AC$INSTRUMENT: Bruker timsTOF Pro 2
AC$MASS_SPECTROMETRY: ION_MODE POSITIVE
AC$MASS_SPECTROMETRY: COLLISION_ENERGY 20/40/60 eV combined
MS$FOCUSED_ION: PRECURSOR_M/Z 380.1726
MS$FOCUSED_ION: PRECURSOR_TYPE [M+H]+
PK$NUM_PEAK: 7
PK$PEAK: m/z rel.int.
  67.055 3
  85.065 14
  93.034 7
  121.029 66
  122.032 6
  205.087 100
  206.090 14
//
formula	C20H21N5O3
rdbe	13
groups	amide, benzene ring, pyrazole
name	N-[1-(6-methylpyridazin-3-yl)-1H-pyrazol-5-yl]-4-[(oxolan-2-yl)methoxy]benzamide
smiles	n1(-c2ccc(C)nn2)nccc1NC(=O)c1ccc(OCC2CCCO2)cc1
